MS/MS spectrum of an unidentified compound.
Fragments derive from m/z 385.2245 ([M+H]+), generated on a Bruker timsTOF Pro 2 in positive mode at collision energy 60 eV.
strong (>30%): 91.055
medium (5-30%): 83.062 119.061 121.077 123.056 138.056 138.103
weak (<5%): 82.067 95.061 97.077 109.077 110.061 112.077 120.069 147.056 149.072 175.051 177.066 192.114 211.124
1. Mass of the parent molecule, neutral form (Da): 384.2161
2. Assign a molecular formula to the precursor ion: C21H29N4O3+
3. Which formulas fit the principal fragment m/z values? 138.103 C7H12N3+; 91.055 C7H7+; 83.062 C4H7N2+
4. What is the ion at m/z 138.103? C7H12N3+
5. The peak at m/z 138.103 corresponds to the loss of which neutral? C14H17NO3
6. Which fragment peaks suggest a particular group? 91.055 = benzyl/tropylium
7. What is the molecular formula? C21H28N4O3
8. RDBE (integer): 10
9. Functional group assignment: amide, lactam, methoxy, benzene ring, imidazole
10. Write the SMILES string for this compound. CCN1C(=O)CC(C(=O)N(CCOC)Cc2ccccc2)C1c1nccn1C
11. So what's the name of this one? (2S,3S)-N-benzyl-1-ethyl-N-(2-methoxyethyl)-2-(1-methyl-1H-imidazol-2-yl)-5-oxopyrrolidine-3-carboxamide
